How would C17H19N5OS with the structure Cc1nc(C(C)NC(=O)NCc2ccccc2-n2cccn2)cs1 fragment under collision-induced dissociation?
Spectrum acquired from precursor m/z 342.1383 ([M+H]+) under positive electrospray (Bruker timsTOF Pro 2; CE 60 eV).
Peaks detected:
[77.039, 51] [C6H5+]
[85.011, 359]
[103.054, 135]
[117.057, 299] [C8H7N+]
[126.037, 789] [C6H8NS+]
[128.049, 29] [C9H6N+]
[128.062, 32]
[130.065, 999]
[156.069, 79] [C10H8N2+]
[157.076, 511] [C10H9N2+]
Collision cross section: 176.8
